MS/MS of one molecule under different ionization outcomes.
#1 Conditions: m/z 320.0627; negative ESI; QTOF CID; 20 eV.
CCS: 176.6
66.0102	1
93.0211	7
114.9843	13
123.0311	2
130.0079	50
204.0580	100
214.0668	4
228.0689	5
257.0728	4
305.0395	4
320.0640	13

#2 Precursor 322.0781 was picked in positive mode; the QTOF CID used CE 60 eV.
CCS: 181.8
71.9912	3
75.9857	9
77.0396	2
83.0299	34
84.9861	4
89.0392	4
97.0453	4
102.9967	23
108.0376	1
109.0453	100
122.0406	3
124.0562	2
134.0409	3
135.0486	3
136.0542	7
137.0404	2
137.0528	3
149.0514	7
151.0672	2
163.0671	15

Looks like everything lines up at 321.0700 from 320.0627 as [M-H]-; 321.0708 from 322.0781 as [M+H]+ neutral.
Q: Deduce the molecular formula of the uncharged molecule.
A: C13H12FN5O2S
Q: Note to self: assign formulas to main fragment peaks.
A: from the [M+H]+ precursor, 163.0671 C9H8FN2+, 149.0514 C8H6FN2+, 109.0453 C7H6F+, 97.0453 C6H6F+
Q: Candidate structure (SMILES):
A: Cc1ccc(-c2noc(Cn3cnnc3S(C)=O)n2)cc1F
